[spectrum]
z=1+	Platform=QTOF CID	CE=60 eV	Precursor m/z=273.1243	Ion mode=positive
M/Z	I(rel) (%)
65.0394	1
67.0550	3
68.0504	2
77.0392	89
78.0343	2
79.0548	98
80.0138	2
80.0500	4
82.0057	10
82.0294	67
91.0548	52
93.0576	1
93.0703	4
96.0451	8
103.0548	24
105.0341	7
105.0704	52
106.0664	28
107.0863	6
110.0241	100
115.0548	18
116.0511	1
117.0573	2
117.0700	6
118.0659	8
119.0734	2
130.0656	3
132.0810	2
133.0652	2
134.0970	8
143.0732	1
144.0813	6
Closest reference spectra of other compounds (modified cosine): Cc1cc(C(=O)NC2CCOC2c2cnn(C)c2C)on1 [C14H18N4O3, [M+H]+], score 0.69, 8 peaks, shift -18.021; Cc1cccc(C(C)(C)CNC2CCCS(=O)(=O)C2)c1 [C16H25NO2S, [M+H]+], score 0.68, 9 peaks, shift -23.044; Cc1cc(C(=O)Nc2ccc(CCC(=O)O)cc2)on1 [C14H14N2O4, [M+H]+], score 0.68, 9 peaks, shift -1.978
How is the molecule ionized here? [M+H]+
Formulas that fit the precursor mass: C12H23ClF2S (-2.5 ppm), C15H16N2O3 (+3.4 ppm), C10H22F2N2S2 (-8.2 ppm), C15H19ClF2 (+9.9 ppm); 28 CHNOPSFCl formulas within 10 ppm
MolecularFormula: C15H16N2O3
What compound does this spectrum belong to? 4-[(5-methyl-1,2-oxazol-3-yl)methyl]-4-azatricyclo[5.2.2.0,2,6]undec-8-ene-3,5-dione
Best-matching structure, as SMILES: C1(=O)C2C3C=CC(CC3)C2C(=O)N1Cc1cc(C)on1
